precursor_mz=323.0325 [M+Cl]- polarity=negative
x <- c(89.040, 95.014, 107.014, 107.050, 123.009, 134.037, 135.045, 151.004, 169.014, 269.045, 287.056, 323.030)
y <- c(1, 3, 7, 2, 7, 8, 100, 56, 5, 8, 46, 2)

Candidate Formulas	C15H12O6 (-1.0 ppm), C10H21ClO3S2 (+3.6 ppm), C10H15F3O4S (-4.2 ppm); 28 CHNOPSFCl formulas within 5 ppm
Formula	C15H12O6
Rdbe	10
Class	Flavonoids
Np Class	Shikimates and Phenylpropanoids; Flavonoids; Flavanones
Smiles	c1(C2CC(=O)c3ccc(O)c(O)c3O2)ccc(O)c(O)c1
Name	Isookanin
Main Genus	Acacia
Instrument	Orbitrap ID-X, MSn scans merged into one pseudo-MS2
Collision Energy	stepped or merged NCE 15/20/40/60
